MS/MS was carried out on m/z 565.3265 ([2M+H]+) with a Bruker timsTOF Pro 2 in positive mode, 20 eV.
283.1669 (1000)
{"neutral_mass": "282.1593", "formula": "C15H18N6", "precursor_ion": "C30H37N12+", "fragments": "283.1669 C15H19N6+"}
